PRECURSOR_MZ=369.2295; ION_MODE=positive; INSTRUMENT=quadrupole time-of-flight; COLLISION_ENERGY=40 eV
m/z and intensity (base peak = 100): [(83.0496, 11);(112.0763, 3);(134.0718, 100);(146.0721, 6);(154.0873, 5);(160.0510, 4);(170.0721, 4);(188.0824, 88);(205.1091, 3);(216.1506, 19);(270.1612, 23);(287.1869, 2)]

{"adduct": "[M+H]+", "neutral_mass": "368.2212", "formula": "C21H28N4O2", "smiles": "O=C(NCCC(=O)Nc1nc2ccccc2n1C1CCCCC1)C1CC1C"}
